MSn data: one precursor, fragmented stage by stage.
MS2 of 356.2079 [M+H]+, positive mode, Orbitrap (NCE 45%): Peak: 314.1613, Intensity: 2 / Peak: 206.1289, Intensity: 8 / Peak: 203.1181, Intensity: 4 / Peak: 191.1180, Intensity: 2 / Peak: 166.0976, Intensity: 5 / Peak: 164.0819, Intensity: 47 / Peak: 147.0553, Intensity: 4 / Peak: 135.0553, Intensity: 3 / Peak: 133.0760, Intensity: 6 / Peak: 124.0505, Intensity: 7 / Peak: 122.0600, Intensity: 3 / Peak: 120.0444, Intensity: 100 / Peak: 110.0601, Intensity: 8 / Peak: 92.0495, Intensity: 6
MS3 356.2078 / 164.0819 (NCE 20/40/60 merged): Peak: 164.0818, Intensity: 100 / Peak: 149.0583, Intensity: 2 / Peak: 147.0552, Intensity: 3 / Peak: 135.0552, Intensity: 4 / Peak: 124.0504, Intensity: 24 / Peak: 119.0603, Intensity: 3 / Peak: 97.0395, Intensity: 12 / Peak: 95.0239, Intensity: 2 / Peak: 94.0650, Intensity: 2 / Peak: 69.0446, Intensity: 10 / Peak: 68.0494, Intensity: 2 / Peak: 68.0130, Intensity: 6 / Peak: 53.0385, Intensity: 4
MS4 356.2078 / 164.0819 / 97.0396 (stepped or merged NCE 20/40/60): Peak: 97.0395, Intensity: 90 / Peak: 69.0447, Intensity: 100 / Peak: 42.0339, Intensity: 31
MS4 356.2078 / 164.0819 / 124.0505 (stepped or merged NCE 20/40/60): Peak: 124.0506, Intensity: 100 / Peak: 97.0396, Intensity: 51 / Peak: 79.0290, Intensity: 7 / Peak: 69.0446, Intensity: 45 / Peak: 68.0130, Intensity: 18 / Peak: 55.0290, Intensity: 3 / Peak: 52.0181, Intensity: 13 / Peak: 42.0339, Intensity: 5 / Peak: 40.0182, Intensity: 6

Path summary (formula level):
C19H26N5O2+, minus C11H16N2O gives C8H10N3O+, minus C4H5N gives C4H5N2O+
C19H26N5O2+, minus C11H16N2O gives C8H10N3O+, minus C3H4 gives C5H6N3O+
FORMULA: C19H25N5O2
SMILES: CCCOc1nccnc1N1CCC(N(C)C(=O)c2ccc(C)nc2)C1
NAME: N,6-DIMETHYL-N-[1-(3-PROPOXYPYRAZIN-2-YL)PYRROLIDIN-3-YL]PYRIDINE-3-CARBOXAMIDE
